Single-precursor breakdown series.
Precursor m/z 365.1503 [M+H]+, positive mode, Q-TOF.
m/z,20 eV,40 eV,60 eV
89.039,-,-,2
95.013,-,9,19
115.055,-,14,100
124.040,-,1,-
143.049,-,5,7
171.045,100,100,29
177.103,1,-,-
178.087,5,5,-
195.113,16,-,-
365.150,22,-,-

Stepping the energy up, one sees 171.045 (C11H7O2+) lose its lead to 115.055 (C9H7+).
Give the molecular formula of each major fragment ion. 195.113 C10H15N2O2+; 171.045 C11H7O2+; 115.055 C9H7+; 95.013 C5H3O2+. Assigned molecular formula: C21H20N2O4. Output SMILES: O=C(NC1CCN(C(=O)c2ccco2)CC1)c1cc2ccccc2cc1O. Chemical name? N-[1-(furan-2-carbonyl)piperidin-4-yl]-3-hydroxynaphthalene-2-carboxamide.
